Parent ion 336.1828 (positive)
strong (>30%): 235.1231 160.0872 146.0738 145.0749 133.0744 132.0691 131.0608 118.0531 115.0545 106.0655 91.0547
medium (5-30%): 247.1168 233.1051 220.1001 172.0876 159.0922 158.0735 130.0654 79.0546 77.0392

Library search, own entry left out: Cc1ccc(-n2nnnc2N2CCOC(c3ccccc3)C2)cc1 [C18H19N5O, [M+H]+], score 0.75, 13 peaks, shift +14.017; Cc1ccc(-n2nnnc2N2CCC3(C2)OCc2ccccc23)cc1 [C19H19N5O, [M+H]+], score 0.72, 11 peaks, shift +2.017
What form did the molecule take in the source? [M+H]+
Possible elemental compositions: C19H21N5O (+2.7 ppm), C19H29NS2 (+4.1 ppm), C11H25N7O3S (+4.7 ppm), C12H26N5O4P (+9.8 ppm); 26 CHNOPSFCl formulas within 10 ppm
Proposed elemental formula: C19H21N5O
Key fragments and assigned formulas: 115.0545 C9H7+, 91.0547 C7H7+, 77.0392 C6H5+
Which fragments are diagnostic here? 77.0392 = phenyl
Putative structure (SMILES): CC1(c2ccccc2)CN(c2nnnn2-c2ccc(C)cc2)CCO1
Instrument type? Bruker timsTOF Pro 2
Which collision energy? 60 eV
